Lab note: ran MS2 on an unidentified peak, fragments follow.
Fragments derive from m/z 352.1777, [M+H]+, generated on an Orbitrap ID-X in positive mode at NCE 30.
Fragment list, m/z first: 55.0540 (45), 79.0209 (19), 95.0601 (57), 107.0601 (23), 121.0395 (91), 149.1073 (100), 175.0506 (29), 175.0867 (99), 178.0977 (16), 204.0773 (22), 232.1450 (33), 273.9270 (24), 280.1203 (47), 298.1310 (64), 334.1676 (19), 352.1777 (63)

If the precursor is [M+H]+, then M = 352.1777 - 1.0073 = 351.1704 Da.
5 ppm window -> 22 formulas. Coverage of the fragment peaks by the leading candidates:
C17H26N3O3P -2.1 ppm, 87%
C19H21N5O2 +2.6 ppm, 94%
C18H26ClN3O2 -2.7 ppm, 87%
Best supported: C19H21N5O2, mass error +2.6 ppm, RDBE 12.
Candidate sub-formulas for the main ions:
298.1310 C15H16N5O2+, loss of C4H6
175.0867 C10H11N2O+, loss of C9H11N3O
149.1073 C9H13N2+, loss of C10H9N3O2
121.0395 C6H5N2O+, loss of C13H17N3O
95.0601 C5H7N2+, loss of C14H15N3O2
Result: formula C19H21N5O2, SMILES Cc1ccc(-c2[nH]nc(NC(=O)c3ccc(NCC4CC4)nc3)c2C)o1
